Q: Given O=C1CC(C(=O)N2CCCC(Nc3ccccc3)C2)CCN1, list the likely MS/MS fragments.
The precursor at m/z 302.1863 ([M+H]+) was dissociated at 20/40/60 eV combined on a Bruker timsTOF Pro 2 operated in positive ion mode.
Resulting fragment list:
84.081 20 C5H10N+
109.076 9 C6H9N2+
121.077 4 C7H9N2+
126.055 10 C6H8NO2+
135.092 5 C8H11N2+
149.108 13 C9H13N2+
155.082 7 C7H11N2O2+
163.123 4 C10H15N2+
177.139 6 C11H17N2+
181.098 7 C9H13N2O2+
209.129 36 C11H17N2O2+
302.187 100 C17H24N3O2+
